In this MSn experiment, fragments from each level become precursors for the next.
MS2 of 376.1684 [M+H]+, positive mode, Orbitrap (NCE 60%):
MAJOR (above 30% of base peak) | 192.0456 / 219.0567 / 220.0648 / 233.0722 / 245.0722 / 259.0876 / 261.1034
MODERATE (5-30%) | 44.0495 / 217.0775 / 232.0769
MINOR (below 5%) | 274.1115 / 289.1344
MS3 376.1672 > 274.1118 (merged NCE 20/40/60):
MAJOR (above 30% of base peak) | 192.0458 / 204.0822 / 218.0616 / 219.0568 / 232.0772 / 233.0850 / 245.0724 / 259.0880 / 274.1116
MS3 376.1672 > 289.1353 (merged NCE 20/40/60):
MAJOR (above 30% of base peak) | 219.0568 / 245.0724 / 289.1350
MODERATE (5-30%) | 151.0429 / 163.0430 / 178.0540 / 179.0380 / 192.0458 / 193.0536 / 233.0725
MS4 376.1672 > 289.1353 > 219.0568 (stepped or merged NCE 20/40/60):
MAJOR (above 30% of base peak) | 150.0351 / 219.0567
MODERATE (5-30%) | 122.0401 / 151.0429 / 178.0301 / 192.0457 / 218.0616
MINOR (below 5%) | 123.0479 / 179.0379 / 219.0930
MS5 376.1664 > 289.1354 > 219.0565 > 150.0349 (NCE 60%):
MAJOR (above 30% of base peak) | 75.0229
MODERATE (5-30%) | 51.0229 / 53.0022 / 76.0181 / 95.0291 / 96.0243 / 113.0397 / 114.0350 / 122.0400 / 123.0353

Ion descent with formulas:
C19H23FN3O4+ -(C4H8NO2)-> C15H15FN2O2+
C19H23FN3O4+ -(C3H5NO2)-> C16H18FN2O2+ -(C5H10)-> C11H8FN2O2+
- Which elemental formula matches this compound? C19H22FN3O4
- Name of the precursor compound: Gatifloxacin
- Structure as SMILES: COc1c(N2CCNC(C)C2)c(F)cc2c(=O)c(C(=O)O)cn(C3CC3)c12
